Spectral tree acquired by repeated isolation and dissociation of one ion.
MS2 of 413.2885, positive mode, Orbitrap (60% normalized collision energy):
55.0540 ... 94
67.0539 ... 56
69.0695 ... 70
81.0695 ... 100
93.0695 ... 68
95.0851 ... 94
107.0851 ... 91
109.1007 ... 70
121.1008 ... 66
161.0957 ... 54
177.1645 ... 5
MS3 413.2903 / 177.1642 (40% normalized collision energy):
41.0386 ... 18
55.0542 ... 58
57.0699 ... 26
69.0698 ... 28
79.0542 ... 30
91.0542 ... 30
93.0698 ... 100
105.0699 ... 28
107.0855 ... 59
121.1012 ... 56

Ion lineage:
C23H41O6+, minus C10H20O6 gives C13H21+
Question: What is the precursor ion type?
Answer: [M+H]+
Question: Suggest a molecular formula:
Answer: C23H40O6
Question: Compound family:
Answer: Prenol lipids / Diterpenoids
Question: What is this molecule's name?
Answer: (2Z)-2-[(E)-11-hydroxy-6-(hydroxymethyl)-2,4,8,10-tetramethyldodec-2-enylidene]-4-methylpentanedioic acid
Question: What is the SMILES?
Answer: C(C)(CC(=CC(C)=CC(C)CC(CO)CC(C)CC(C)C(C)O)C(=O)O)C(=O)O
